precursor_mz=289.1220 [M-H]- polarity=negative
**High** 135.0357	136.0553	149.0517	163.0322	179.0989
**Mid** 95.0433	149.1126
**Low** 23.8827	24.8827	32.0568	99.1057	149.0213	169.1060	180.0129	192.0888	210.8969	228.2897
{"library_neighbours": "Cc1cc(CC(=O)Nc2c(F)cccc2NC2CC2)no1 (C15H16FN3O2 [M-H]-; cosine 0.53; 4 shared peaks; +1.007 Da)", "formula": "C13H15FN6O", "fragments": "179.0989 C10H12FN2-; 163.0322 C8H4FN2O-; 149.0517 C8H6FN2-; 136.0553 C8H7FN-; 135.0357 C7H4FN2-", "smiles": "CN1CCCN(C(=O)Cn2cnnn2)c2ccc(F)cc21", "instrument": "Bruker timsTOF Pro 2", "collision_energy": "40 eV", "ccs": "167.1"}
